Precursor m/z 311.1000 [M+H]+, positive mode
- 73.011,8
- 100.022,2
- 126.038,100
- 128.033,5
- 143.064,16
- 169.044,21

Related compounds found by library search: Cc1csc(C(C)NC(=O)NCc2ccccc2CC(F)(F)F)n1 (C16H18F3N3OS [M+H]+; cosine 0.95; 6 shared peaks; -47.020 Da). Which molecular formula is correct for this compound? C13H18N4OS2. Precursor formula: C13H19N4OS2+. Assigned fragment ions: 169.044 C7H9N2OS+, 143.064 C6H11N2S+, 126.038 C6H8NS+. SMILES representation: N(C(=O)NC(C)c1nc(C)cs1)C(C)c1nc(C)cs1. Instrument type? Bruker timsTOF Pro 2. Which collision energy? stepped 20/40/60 eV. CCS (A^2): 169.3.
